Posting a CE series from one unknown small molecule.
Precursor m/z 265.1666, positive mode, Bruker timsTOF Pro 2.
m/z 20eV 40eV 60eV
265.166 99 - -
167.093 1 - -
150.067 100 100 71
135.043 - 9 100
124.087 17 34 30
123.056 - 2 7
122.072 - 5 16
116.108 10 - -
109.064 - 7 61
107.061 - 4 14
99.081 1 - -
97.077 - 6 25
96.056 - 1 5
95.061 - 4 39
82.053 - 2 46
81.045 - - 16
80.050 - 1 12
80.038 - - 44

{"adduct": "[M+H]+", "formula": "C13H20N4O2", "smiles": "CCc1ncc(NC(=O)NC2CCOC2(C)C)cn1", "name": "3-(2,2-dimethyloxolan-3-yl)-1-(2-ethylpyrimidin-5-yl)urea"}
